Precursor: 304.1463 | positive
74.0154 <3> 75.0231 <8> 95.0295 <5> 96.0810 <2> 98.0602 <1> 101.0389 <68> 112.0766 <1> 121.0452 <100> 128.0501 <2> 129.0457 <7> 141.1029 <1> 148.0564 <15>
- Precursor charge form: [M+H]+
- Give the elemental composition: C16H18FN3O2
- Ion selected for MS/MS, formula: C16H19FN3O2+
- Formula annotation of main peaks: 148.0564 C9H7FN+, 95.0295 C6H4F+, 75.0231 C6H3+
- Please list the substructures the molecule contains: amide; tertiary amine; benzene ring; piperidine; aryl fluoride
- Structure, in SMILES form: NC(=O)C1CCN(Cc2coc(-c3cccc(F)c3)n2)CC1
- Compound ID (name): 1-{[2-(3-fluorophenyl)-1,3-oxazol-4-yl]methyl}piperidine-4-carboxamide
- Instrument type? Bruker timsTOF Pro 2
- Which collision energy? 60 eV
- Collision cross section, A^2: 172.9
